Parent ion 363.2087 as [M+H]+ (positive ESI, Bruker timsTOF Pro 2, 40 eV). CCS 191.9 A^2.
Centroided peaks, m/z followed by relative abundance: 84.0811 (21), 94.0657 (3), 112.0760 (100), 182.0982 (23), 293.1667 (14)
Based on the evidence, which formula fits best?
C20H27FN2O3
List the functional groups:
amide, benzene ring, piperidine, morpholine, aryl fluoride
Name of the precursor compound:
1-{4-[2-(3-fluorophenyl)morpholine-4-carbonyl]piperidin-1-yl}-2-methylpropan-1-one
Structure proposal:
N1(C(=O)C2CCN(C(=O)C(C)C)CC2)CCOC(c2cccc(F)c2)C1
